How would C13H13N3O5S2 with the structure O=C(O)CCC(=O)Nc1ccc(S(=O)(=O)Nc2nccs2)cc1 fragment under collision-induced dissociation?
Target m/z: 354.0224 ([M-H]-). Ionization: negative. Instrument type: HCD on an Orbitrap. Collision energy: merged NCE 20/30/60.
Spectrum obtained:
#M/Z;Abundance;ion
65.0140;4;
91.0422;14;C6H5N-
92.0501;23;C6H6N-
97.9940;69;C3H2N2S-
99.0084;6;C4H3O3-
107.0372;26;
148.0762;5;C9H10NO-
155.0041;20;C6H5NO2S-
156.0119;4;C6H6NO2S-
192.0659;7;C10H10NO3-
254.0053;100;C9H8N3O2S2-
354.0212;6;C13H12N3O5S2-
